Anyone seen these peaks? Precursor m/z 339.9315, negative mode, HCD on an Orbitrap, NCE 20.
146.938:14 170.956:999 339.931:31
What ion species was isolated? [M-H]-. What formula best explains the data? C12H9BrClN3S. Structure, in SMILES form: S=C(Nc1ccc(Cl)cc1)Nc1ccc(Br)cn1.
